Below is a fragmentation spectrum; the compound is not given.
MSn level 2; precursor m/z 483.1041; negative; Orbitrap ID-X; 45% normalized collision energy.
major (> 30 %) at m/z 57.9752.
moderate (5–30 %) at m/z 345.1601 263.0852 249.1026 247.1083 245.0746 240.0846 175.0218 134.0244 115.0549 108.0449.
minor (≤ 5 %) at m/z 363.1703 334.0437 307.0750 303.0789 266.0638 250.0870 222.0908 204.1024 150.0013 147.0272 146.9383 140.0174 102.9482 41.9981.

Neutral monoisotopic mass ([M-H]-): 483.1041 + 1.0073 = 484.1114 Da
The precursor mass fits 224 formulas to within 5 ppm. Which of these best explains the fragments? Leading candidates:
C19H24F4N2O4S2 0.0 ppm, 95%
C17H21FN8O4S2 +0.5 ppm, 96%
C18H25N6O4PS2 -0.5 ppm, 97%
C19H25ClN6O3S2 -0.9 ppm, 96%
C24H24N2O5S2 -2.7 ppm, 97%
Coverage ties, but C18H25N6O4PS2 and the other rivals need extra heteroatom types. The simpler C24H24N2O5S2 is right (-2.7 ppm; RDBE 14).
Main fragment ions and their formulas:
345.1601 C22H21N2O2-, loss of C2H2O3S2
263.0852 C13H15N2O2S-, loss of C11H8O3S
247.1083 C13H15N2O3-, loss of C11H8O2S2
245.0746 C13H13N2OS-, loss of C11H10O4S
240.0846 C15H14NS-, loss of C9H9NO5S
134.0244 C7H4NO2-, loss of C17H19NO3S2
115.0549 C9H7-, loss of C15H16N2O5S2
108.0449 C6H6NO-, loss of C18H17NO4S2
57.9752 CNS-, loss of C23H23NO5S
Compound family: Benzoic acids and derivatives
Record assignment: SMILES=Cc1ccc(C=C2SC(=S)N(CCCCCC(=O)Nc3ccc(C(=O)O)c(O)c3)C2=O)cc1; formula=C24H24N2O5S2
